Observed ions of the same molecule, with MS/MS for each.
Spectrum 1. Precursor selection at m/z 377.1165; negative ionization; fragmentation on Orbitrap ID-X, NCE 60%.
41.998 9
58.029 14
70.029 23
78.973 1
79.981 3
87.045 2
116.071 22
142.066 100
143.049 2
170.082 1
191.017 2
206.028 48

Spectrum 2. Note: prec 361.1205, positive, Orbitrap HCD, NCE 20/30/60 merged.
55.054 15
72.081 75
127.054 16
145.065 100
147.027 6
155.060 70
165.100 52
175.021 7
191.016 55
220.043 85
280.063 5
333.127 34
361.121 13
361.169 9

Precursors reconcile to 378.1238 from 377.1165 as [M-H]-; 378.1238 from 361.1205 as [M+H-H2O]+.
{"formula": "C18H22N2O5S", "fragments": "from the [M-H]- precursor, 206.028 C10H8NO2S-; 116.071 C5H10NO2-; 70.029 C3H4NO-; 58.029 C2H4NO-; 41.998 CNO-", "smiles": "CC(C)(CNC(=O)CCNS(=O)(=O)c1ccc2ccccc2c1)C(=O)O"}
